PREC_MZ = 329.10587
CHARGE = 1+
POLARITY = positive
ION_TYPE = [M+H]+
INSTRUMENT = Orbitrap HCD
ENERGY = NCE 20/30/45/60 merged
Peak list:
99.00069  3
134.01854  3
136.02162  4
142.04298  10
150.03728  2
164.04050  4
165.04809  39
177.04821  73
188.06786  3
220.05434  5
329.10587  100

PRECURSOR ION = C16H17N4O2S+
FORMULA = C16H16N4O2S
RDBE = 11
GROUPS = amide; thiophene; pyrazole
SMILES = Cn1nc(-c2cccs2)cc1CNC(=O)c1cc(C2CC2)on1
